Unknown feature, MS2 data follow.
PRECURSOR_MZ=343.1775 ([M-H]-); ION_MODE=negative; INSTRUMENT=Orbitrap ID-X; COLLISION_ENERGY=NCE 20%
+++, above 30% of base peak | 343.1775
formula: C18H24N4O3
smiles: C1(C)(C)CN(C(=O)Nc2ccc(C3=NNC(=O)CO3)cc2)CCC1C
